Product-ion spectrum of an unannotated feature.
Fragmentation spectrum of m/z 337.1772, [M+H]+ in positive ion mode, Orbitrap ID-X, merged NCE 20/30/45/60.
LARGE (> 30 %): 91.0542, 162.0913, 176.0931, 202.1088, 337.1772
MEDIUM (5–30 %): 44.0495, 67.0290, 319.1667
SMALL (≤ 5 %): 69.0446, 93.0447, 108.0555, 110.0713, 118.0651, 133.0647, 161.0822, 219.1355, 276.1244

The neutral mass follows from [M+H]+ as 337.1772 - 1.0073 = 336.1699 Da.
At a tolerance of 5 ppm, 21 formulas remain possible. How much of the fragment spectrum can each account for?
C18H20N6O +0.2 ppm, 100%
C10H22ClFN10 -0.7 ppm, 49%
C15H21FN6O2 -3.2 ppm, 100%
C17H24N2O5 +4.2 ppm, 58%
C16H25N4O2P -4.7 ppm, 59%
Coverage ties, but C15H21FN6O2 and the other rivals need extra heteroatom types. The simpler C18H20N6O is right (+0.2 ppm; RDBE 12).
The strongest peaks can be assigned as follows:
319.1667 C18H19N6+, loss of water (H2O)
202.1088 C10H12N5+, loss of C8H9NO
176.0931 C8H10N5+, loss of C10H11NO
162.0913 C10H12NO+, loss of C8H9N5
91.0542 C7H7+, loss of C11H14N6O; benzyl/tropylium
Solution: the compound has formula C18H20N6O and SMILES Cc1nc(NCCNC(=O)Cc2ccccc2)cc(-n2cccn2)n1.
